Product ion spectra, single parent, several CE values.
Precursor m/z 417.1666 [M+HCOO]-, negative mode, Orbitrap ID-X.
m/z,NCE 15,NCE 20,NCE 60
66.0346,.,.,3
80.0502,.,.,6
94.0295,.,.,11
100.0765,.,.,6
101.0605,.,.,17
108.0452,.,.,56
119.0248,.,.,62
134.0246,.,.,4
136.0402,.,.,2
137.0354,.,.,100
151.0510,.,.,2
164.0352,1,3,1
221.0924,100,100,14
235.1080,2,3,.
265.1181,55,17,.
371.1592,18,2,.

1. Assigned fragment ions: 265.1181 C13H17N2O4-, 221.0924 C11H13N2O3-, 108.0452 C6H6NO-, 94.0295 C5H4NO-
2. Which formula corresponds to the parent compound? C20H24N2O5
3. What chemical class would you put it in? Pyridines and derivatives / Pyridinecarboxylic acids and derivatives
4. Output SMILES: CC(C)CC(=O)NCCn1cc(C(=O)O)c(=O)cc1C(O)c1ccccc1
